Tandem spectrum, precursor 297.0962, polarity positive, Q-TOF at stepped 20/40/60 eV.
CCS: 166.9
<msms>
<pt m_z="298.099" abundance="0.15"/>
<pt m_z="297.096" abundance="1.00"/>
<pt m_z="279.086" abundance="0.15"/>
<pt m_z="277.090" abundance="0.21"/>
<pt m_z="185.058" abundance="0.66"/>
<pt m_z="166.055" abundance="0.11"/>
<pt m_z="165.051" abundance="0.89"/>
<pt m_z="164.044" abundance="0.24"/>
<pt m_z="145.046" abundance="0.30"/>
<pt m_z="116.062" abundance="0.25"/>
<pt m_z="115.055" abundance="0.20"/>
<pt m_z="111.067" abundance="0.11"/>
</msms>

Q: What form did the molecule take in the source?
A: [M+H]+
Q: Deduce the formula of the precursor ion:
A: C13H12F3N4O+
Q: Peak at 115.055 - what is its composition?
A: C9H7+
Q: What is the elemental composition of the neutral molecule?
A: C13H11F3N4O
Q: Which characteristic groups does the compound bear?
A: amide; benzene ring; trifluoromethyl
Q: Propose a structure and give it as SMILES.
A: O=C(Nc1nnc[nH]1)C1(c2cccc(C(F)(F)F)c2)CC1
